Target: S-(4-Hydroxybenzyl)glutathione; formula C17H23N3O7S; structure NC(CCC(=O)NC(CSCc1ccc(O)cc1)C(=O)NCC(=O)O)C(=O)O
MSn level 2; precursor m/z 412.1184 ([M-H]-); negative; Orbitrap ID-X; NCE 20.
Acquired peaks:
128.0355 2;
143.0464 2;
254.0783 4;
272.0888 11;
288.0659 6;
306.0765 100;
412.1181 6
